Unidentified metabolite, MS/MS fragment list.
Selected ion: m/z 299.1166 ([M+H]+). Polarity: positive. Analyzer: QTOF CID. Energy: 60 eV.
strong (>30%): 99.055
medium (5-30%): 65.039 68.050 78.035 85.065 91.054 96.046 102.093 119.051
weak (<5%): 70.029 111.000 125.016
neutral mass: 298.1084
fragments: 119.051 C8H7O+, 102.093 C5H12NO+, 99.055 C4H7N2O+, 96.046 C5H6NO+, 91.054 C7H7+, 78.035 C5H4N+, 68.050 C4H6N+, 65.039 C5H5+
diagnostic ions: 125.016 = chlorobenzyl
formula: C14H19ClN2O3
rdbe: 6
smiles: COCC1CN(C(=O)NCCOc2cccc(Cl)c2)C1
name: N-[2-(3-chlorophenoxy)ethyl]-3-(methoxymethyl)azetidine-1-carboxamide
